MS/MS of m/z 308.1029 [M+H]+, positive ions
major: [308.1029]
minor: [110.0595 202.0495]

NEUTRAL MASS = 307.0957
FORMULA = C17H13N3O3
SMILES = O=c1ccc(-c2ccc3c(c2)OCO3)nn1Cc1cccnc1
INSTRUMENT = Orbitrap ID-X
COLLISION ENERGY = 20% (normalized)
